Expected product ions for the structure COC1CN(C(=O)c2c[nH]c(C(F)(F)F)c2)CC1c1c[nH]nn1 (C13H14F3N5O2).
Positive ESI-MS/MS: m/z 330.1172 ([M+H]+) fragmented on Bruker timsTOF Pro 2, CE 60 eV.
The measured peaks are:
68.050:2[C4H6N+] 80.050:14[C5H6N+] 82.065:6[C5H8N+] 87.004:3 92.050:7[C6H6N+] 95.013:4[C5H3O2+] 114.016:24 137.083:2[C6H9N4+] 142.011:100 162.017:22[C6H3F3NO+]
